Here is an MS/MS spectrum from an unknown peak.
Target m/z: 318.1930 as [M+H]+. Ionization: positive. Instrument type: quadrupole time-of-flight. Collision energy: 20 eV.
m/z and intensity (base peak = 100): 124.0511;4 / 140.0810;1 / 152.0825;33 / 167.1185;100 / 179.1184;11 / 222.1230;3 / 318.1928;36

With [M+H]+ as the ion type, we get M = 318.1930 - 1.0073 = 317.1857.
Considering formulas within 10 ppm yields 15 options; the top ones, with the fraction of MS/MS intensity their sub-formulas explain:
C11H26F3N5S -1.2 ppm, 98%
C16H23N5O2 +1.7 ppm, 100%
C11H24ClN9 +4.4 ppm, 100%
C14H22F3N5 +9.4 ppm, 100%
C11H21F2N9 -9.7 ppm, 98%
No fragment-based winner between C16H23N5O2 and C11H24ClN9; C16H23N5O2 is assigned (+1.7 ppm, RDBE 8).
Breaking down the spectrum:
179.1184 C10H15N2O+, loss of C6H9N3O
167.1185 C9H15N2O+, loss of C7H9N3O
152.0825 C7H10N3O+, loss of C9H14N2O
124.0511 C5H6N3O+, loss of C11H18N2O
Everything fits CCOc1cc(NCC2CCOC2c2ccnn2CC)ncn1, a C16H23N5O2 molecule.
Any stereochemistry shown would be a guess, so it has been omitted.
